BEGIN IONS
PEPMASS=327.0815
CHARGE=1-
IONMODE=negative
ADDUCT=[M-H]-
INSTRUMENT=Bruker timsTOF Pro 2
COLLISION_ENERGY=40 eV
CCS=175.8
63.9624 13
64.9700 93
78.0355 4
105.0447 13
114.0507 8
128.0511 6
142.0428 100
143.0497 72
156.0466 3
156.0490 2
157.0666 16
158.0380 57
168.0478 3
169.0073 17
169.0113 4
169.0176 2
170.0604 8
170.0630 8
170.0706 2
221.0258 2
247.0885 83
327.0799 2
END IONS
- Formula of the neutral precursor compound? C17H16N2O3S
- What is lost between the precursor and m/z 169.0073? C11H10O
- Elucidated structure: COc1ccc(S(=O)(=O)NCc2cccnc2)c2ccccc12
